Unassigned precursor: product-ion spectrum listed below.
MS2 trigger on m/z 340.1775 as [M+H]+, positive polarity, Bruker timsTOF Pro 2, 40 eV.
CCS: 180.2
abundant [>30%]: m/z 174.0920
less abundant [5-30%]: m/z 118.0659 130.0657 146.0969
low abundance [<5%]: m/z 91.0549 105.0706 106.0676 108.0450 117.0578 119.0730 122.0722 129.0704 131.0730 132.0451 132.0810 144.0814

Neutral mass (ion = [M+H]+): 340.1775 - 1.0073 = 339.1702 Da.
Taking C18H21N5O2 from the 33 candidates at 10 ppm (+2.1 ppm error, RDBE 11).
Product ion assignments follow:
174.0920 C11H12NO+, loss of C7H10N4O
146.0969 C10H12N+, loss of C8H10N4O2
131.0730 C9H9N+, loss of C9H13N4O2
130.0657 C9H8N+, loss of C9H14N4O2
129.0704 C10H9+, loss of C8H13N5O2
118.0659 C8H8N+, loss of C10H14N4O2
91.0549 C7H7+, loss of C11H15N5O2; benzyl/tropylium
Give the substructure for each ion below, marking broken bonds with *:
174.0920 *Cc1cccc(N2CCCC2=O)c1
91.0549 *Cc1cccc(*)c1
Confirmed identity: 6-methyl-2-(methylamino)-N-{[3-(2-oxopyrrolidin-1-yl)phenyl]methyl}pyrimidine-4-carboxamide, C18H21N5O2, CNc1nc(C)cc(C(=O)NCc2cccc(N3CCCC3=O)c2)n1
